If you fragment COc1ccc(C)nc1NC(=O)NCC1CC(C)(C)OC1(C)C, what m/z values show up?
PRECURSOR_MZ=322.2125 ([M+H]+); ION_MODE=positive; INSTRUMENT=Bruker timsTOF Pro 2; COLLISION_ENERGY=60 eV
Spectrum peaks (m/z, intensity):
65.0389,57(C5H5+)  92.0502,901(C6H6N+)  94.0535,38(C5H6N2+)  95.0612,162(C5H7N2+)  96.0688,132(C5H8N2+)
97.0524,21(C5H7NO+)  122.0483,53(C6H6N2O+)  122.0611,57(C7H8NO+)  123.0564,113(C6H7N2O+)  124.0641,1000(C6H8N2O+)
139.0876,156(C7H11N2O+)  150.0433,287(C7H6N2O2+)  165.0668,531(C8H9N2O2+)
CCS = 185.6
